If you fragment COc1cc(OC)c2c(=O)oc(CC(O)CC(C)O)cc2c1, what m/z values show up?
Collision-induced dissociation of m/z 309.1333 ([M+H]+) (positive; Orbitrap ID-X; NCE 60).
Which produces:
large: 149.0598
medium: 163.0756	191.0707	205.0500	177.0550	197.0602	203.0708	45.0334	162.0676	169.0651	175.0758
